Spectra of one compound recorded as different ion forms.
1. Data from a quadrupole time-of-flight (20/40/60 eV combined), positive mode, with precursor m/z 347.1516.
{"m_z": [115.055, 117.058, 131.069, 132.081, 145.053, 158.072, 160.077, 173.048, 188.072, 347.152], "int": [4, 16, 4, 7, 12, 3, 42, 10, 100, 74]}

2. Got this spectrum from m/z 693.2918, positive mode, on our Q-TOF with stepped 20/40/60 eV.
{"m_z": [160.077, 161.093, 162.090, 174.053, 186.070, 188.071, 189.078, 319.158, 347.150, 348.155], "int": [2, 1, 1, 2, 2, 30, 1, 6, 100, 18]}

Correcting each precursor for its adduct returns 346.1443 from 347.1516 as [M+H]+; 346.1423 from 693.2918 as [2M+H]+.
Formula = C20H18N4O2
Fragments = from the [M+H]+ precursor, 188.072 C11H10NO2+; 160.077 C10H10NO+; 132.081 C9H10N+; 117.058 C8H7N+; 115.055 C9H7+
Smiles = CC1(C)C(=O)Nc2ccc(C(=O)Nc3ccc(-c4cc[nH]n4)cc3)cc21
